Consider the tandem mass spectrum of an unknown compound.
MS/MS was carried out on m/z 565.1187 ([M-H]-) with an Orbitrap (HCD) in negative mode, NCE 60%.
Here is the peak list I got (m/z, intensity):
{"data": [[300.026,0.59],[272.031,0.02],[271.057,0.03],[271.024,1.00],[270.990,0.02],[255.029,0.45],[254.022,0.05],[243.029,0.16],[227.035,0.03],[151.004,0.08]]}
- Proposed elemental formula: C25H26O15
- Name: Quercetin 3-xylosyl-(1->2)-alpha-L-arabinofuranoside
- Report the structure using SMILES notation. O=c1c(OC2OC(CO)C(O)C2OC2OCC(O)C(O)C2O)c(-c2ccc(O)c(O)c2)oc2cc(O)cc(O)c12
- Reported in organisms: Persoonia gunnii, Cenarrhenes nitida and others
